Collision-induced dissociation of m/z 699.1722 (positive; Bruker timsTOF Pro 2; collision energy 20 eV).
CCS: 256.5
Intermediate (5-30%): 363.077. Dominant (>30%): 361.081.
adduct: [2M+Na]+
formula: C13H17F3N2O3S
